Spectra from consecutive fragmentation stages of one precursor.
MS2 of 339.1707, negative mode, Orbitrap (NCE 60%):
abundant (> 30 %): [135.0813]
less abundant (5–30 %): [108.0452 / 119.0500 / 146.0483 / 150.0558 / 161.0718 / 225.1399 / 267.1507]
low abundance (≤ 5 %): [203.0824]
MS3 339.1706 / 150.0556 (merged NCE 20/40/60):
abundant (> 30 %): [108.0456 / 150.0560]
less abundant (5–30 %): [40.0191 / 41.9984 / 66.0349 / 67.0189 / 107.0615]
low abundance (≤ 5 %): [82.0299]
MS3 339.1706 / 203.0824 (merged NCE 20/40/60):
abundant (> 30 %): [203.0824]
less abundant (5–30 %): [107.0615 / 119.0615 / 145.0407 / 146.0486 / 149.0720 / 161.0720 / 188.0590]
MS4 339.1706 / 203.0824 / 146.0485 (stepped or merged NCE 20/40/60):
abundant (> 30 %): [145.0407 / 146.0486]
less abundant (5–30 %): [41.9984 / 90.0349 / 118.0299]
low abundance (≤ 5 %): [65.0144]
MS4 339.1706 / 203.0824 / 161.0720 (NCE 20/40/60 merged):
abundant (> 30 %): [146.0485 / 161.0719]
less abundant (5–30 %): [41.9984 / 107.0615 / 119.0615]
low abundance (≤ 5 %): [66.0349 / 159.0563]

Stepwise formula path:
C20H23N2O3-, minus C9H12O gives C11H11N2O2-, minus C3H5O gives C8H6N2O-
C20H23N2O3-, minus C9H12O gives C11H11N2O2-, minus C2H2O gives C9H9N2O-
1. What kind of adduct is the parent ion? [M-H]-
2. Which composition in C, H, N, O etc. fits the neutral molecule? C20H24N2O3
3. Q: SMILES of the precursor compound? CC(=O)Nc1cccc(NC(=O)C(C)Oc2ccc(C(C)C)cc2)c1
